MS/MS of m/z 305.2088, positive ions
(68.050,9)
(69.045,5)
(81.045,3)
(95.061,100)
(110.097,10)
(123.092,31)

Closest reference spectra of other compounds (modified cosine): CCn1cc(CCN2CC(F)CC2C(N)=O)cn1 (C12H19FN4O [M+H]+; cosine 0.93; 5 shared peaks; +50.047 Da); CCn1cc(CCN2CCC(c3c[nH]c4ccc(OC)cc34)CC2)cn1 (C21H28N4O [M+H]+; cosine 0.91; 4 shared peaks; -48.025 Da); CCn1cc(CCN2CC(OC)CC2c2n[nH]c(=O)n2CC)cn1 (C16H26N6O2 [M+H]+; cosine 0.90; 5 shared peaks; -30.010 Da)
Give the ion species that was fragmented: [M+H]+
Possible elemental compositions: C15H24N6O (+1.2 ppm), C12H25FN6O2 (-2.6 ppm), C20H26F2 (+4.2 ppm), C13H29N4O2P (-4.2 ppm), C14H28N2O5 (+5.6 ppm); 13 CHNOPSFCl formulas within 10 ppm
Proposed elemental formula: C15H24N6O
Functional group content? alcohol, tertiary amine, piperidine, pyrazole
What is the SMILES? OC1(Cn2ccnn2)CCCN(CCc2cnn(CC)c2)C1
Chemical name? 1-[2-(1-ethyl-1H-pyrazol-4-yl)ethyl]-3-[(1H-1,2,3-triazol-1-yl)methyl]piperidin-3-ol
Instrument: Bruker timsTOF Pro 2
CE: 60 eV
Collision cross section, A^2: 168.2
